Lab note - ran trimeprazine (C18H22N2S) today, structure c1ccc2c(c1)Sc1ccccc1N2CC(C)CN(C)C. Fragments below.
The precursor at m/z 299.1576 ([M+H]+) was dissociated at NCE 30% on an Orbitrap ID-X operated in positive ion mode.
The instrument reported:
major (above 30% of base peak): m/z 100.1119 58.0650
moderate (5-30%): m/z 212.0528 299.1579
minor (below 5%): m/z 254.0995
